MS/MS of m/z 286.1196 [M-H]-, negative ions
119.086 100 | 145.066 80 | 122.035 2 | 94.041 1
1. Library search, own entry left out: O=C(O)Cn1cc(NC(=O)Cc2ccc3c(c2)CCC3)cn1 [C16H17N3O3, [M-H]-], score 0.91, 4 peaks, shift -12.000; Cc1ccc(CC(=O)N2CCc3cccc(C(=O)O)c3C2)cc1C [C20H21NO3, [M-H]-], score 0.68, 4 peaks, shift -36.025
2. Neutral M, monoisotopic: 287.1270
3. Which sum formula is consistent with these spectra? C15H17N3O3
4. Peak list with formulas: 145.066 C10H9O-; 119.086 C9H11-
5. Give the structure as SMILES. Cc1cc(C)cc(CC(=O)Nc2cnn(CC(=O)O)c2)c1
6. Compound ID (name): 2-{4-[2-(3,5-dimethylphenyl)acetamido]-1H-pyrazol-1-yl}acetic acid
7. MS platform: Bruker timsTOF Pro 2
8. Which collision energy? 40 eV
9. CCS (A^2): 169.2
